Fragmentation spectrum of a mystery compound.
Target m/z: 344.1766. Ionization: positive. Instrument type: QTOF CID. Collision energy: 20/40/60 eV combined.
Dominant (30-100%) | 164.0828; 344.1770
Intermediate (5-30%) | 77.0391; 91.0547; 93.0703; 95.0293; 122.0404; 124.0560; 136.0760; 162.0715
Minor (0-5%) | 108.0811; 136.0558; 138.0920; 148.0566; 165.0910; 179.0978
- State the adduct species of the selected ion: [M+NH4]+
- Elemental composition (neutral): C14H22N4O3S
- What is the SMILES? Cc1cc(NC(=O)N(C)C2CCN(S(C)(=O)=O)CC2)ccn1
